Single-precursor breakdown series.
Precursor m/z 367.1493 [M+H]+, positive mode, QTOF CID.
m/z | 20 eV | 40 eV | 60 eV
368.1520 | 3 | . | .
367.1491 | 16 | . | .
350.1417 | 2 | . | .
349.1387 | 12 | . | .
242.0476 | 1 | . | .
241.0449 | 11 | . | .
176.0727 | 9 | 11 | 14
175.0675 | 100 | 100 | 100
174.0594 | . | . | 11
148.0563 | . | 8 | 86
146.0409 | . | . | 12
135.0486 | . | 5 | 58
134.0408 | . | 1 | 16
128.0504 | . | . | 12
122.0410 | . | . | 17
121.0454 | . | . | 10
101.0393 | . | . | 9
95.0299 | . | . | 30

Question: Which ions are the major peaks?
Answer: 349.1387 C18H22FN2O2S+, 175.0675 C10H8FN2+, 146.0409 C9H5FN+, 135.0486 C5H11O2S+, 95.0299 C6H4F+
Question: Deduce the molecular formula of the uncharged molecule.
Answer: C18H23FN2O3S
Question: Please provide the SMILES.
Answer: O=S(=O)(Cc1ccn(-c2ccc(F)cc2)n1)CC(O)C1CCCCC1
Question: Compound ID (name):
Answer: 1-cyclohexyl-2-{[1-(4-fluorophenyl)-1H-pyrazol-3-yl]methanesulfonyl}ethan-1-ol
